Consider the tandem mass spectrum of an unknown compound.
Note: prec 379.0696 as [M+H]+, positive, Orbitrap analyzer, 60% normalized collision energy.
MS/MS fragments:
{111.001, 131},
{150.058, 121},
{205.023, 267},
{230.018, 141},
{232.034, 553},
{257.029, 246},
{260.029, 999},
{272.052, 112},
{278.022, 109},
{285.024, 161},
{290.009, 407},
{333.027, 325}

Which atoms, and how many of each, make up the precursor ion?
C16H16FN4O2S2+
Dominant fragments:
333.027 C14H10FN4OS2+, 285.024 C13H6FN4OS+, 257.029 C12H6FN4S+
From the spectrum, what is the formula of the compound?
C16H15FN4O2S2
Propose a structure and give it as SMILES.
CCOC(=O)c1sc2nc(SC)nc(Nc3ccc(F)cc3)c2c1N
